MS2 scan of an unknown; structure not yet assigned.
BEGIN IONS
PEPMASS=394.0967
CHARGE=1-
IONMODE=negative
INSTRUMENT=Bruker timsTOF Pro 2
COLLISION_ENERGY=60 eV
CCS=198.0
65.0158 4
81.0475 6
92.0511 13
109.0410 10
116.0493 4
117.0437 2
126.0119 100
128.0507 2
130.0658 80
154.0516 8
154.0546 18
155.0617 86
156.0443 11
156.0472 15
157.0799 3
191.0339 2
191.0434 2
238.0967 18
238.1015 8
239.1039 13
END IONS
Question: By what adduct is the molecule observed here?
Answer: [M-H]-
Question: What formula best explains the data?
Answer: C21H18ClN3O3
Question: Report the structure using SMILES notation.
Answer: Cc1cc(C(=O)N2Cc3ccccc3CC2C(=O)O)nn1-c1ccccc1Cl
Question: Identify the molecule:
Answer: 2-[1-(2-chlorophenyl)-5-methyl-1H-pyrazole-3-carbonyl]-1,2,3,4-tetrahydroisoquinoline-3-carboxylic acid
